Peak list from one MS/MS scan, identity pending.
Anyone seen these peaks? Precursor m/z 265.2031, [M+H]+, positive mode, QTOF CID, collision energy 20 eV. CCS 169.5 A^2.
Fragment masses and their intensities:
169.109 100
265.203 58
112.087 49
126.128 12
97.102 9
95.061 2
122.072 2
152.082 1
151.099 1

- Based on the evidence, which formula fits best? C14H24N4O
- Canonical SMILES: Cc1n[nH]c(C)c1NC(=O)CNC1CCCC1(C)C
